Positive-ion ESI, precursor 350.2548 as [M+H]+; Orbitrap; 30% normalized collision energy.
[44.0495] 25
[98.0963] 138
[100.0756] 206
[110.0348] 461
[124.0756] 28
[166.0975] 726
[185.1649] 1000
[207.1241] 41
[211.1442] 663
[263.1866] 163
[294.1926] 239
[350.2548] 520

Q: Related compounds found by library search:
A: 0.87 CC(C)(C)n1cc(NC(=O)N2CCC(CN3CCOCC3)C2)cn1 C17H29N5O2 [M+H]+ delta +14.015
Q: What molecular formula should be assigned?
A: C18H31N5O2
Q: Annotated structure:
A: CC(C)(C)n1cc(NC(=O)N2CCCC(CN3CCOCC3)C2)cn1
